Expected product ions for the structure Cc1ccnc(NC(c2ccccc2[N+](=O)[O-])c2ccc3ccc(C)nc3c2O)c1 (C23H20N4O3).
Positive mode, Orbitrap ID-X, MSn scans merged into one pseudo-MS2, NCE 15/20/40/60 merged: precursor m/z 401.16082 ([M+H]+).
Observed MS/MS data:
mz=120.04432, I=100, ion=C7H6NO+
mz=262.08679, I=85, ion=C17H12NO2+
mz=65.03853, I=80
mz=146.06001, I=75, ion=C9H8NO+
mz=293.09216, I=68, ion=C17H13N2O3+
mz=247.08680, I=61, ion=C16H11N2O+
mz=247.09890, I=54
mz=92.04940, I=52, ion=C6H6N+
mz=174.05507, I=48
mz=159.06786, I=45, ion=C10H9NO+
mz=248.09458, I=34, ion=C16H12N2O+
mz=246.09147, I=34, ion=C17H12NO+
